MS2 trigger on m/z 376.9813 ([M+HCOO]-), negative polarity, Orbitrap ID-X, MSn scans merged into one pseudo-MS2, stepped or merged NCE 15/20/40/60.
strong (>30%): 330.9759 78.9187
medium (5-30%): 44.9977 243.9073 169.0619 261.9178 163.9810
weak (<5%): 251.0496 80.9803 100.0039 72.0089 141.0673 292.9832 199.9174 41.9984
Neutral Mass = 331.9830
Precursor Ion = C12H14BrN2O5S-
Fragments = 330.9759 C11H12BrN2O3S-; 251.0496 C11H11N2O3S-; 243.9073 C7H3BrNO2S-; 169.0619 C7H9N2O3-; 163.9810 C7H2NO2S-; 80.9803 C4HS-; 78.9187 Br-
Neutral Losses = CH2O2 (formic acid from the adduct) to 330.9759
Diagnostic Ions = 78.9187 = bromide
Formula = C11H13BrN2O3S
Rdbe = 6
Groups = amide, morpholine, thiophene, aryl bromide
Smiles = O=C(NCC(=O)N1CCOCC1)c1csc(Br)c1
